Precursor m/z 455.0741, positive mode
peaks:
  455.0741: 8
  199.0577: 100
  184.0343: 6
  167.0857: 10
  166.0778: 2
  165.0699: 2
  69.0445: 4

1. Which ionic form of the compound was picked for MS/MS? [M+H]+
2. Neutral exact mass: 454.0673
3. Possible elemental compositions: C24H20Cl2N2OS (-1.1 ppm), C13H25Cl2N2O9P (-1.4 ppm), C16H12F2N6O8 (-3.6 ppm); 208 CHNOPSFCl formulas within 5 ppm
4. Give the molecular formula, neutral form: C24H20Cl2N2OS
5. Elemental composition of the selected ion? C24H21Cl2N2OS+
6. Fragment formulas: 199.0577 C13H11S+, 184.0343 C12H8S+, 69.0445 C3H5N2+
7. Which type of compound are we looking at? Thioethers / Aryl thioethers
8. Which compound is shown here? Fenticonazole
9. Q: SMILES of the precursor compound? Clc1ccc(C(Cn2ccnc2)OCc2ccc(Sc3ccccc3)cc2)c(Cl)c1
10. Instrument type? Orbitrap ID-X
11. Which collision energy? stepped or merged NCE 20/45/60
